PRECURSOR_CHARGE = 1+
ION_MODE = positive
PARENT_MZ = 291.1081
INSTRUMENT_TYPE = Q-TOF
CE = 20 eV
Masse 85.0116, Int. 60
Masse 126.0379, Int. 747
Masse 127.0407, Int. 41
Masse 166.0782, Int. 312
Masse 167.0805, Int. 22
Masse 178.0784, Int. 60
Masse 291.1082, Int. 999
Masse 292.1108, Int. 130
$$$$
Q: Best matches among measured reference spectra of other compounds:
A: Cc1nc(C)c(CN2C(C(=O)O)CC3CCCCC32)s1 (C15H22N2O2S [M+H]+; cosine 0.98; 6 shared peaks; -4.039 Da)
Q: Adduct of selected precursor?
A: [M+H]+
Q: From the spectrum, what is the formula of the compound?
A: C14H15FN4S
Q: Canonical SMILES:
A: Cc1nc(CNc2nc3cccc(F)c3n2C)c(C)s1
